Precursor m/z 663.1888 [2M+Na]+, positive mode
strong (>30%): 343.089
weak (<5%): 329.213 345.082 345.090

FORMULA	C16H17FN2O2S
PRECURSOR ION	C32H34F2N4NaO4S2+
INSTRUMENT	Bruker timsTOF Pro 2
COLLISION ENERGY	40 eV
CCS	240.9
